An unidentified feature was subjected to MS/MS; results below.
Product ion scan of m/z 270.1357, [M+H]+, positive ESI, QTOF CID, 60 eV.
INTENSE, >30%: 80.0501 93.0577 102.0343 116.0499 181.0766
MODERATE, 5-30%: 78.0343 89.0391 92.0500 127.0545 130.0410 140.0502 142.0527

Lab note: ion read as [M+H]+, so M = 270.1357 - 1.0073 = 269.1284 Da.
10 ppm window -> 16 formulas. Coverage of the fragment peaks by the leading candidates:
C11H16FN5O2 -1.4 ppm, 89%
C6H17ClFN9 +1.8 ppm, 47%
C14H15N5O +2.8 ppm, 100%
C12H20N3O2P -3.3 ppm, 76%
C11H19N5OS -9.7 ppm, 71%
Chosen: C14H15N5O. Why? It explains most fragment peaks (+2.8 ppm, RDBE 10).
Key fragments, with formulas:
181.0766 C12H9N2+, loss of C2H7N3O
140.0502 C10H6N+, loss of C4H10N4O
116.0499 C8H6N+, loss of C6H10N4O
102.0343 C7H4N+, loss of C7H12N4O
93.0577 C6H7N+, loss of C8H9N4O
92.0500 C6H6N+, loss of C8H10N4O
89.0391 C7H5+, loss of C7H11N5O
80.0501 C5H6N+, loss of C9H10N4O
78.0343 C5H4N+, loss of C9H12N4O
Product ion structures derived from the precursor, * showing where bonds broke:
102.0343 *c1ccc(C#N)cc1
We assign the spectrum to 4-[(3S,4S)-3-methoxy-4-(1H-1,2,3-triazol-4-yl)pyrrolidin-1-yl]benzonitrile, formula C14H15N5O, SMILES COC1CN(c2ccc(C#N)cc2)CC1c1c[nH]nn1.
